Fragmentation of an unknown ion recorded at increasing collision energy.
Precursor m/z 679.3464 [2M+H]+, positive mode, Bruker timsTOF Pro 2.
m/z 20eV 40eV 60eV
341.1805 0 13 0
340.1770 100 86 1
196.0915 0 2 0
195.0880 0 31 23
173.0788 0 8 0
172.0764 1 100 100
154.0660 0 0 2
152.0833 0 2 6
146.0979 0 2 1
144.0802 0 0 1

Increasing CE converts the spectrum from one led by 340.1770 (C18H22N5O2+) to one led by 172.0764 (C11H10NO+).
{"fragments": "340.1770 C18H22N5O2+, 195.0880 C8H11N4O2+, 172.0764 C11H10NO+", "formula": "C18H21N5O2", "smiles": "c1ccc2cc(C(=O)N3CCC(c4nc(=O)[nH][nH]4)CC3)n(CC)c2c1"}
